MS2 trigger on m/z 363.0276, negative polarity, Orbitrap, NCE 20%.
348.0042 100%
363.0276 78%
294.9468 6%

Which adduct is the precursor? [M-H]-
Molecular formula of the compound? C16H13FN2O3S2
Molecular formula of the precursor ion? C16H12FN2O3S2-
Assign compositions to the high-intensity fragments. 348.0042 C15H9FN2O3S2-
Which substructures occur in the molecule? aniline nitrogen, sulfonamide, benzene ring, pyridine, aryl fluoride
Best-matching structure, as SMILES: C[S+]([O-])c1cccc(NS(=O)(=O)c2ccc(F)c3ncccc23)c1
